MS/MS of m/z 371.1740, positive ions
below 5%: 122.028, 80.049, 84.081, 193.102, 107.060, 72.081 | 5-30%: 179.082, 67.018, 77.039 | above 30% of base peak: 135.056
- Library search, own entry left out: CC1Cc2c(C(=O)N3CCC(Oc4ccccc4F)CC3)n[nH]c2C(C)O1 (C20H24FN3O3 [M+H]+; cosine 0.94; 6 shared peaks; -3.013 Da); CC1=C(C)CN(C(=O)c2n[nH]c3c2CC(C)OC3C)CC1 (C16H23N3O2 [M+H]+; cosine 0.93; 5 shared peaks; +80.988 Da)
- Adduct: [M+H]+
- Formulas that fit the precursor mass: C17H19FN8O (+0.4 ppm), C16H26N4O4S (-2.0 ppm), C17H32Cl2O4 (-2.8 ppm), C12H28ClN6O3P (+4.9 ppm), C17H30ClF2O2P (+7.4 ppm); 75 CHNOPSFCl formulas within 10 ppm
- Elemental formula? C16H26N4O4S
- Structure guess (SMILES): CC1Cc2c(C(=O)N3CCN(S(C)(=O)=O)C(C)(C)C3)n[nH]c2C(C)O1
- Instrument: Bruker timsTOF Pro 2
- Collision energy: 60 eV
- Collision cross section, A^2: 186.1
